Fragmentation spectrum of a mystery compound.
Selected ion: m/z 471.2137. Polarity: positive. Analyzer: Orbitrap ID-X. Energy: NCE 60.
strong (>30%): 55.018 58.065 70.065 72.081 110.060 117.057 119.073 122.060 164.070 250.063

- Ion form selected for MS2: [M+H]+
- Formula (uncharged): C26H26N6O3
- What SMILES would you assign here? C=CC(=O)Nc1cccc(Oc2nc(Nc3ccc(N4CCN(C)CC4)cc3)nc3ccoc23)c1
- What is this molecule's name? Poseltinib
